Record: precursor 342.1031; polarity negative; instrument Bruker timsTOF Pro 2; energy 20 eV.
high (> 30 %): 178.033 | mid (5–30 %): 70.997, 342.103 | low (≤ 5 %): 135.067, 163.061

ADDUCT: [M-H]-
CANDIDATE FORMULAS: C16H17N5O2S (+0.2 ppm), C16H14FN5O3 (+6.7 ppm), C12H23ClFN3O3S (-8.4 ppm); 68 CHNOPSFCl formulas within 10 ppm
FORMULA: C16H17N5O2S
SMILES: Cc1ccc(-c2nc(C)c(C(=O)NCc3nnc4n3CCC4)s2)o1
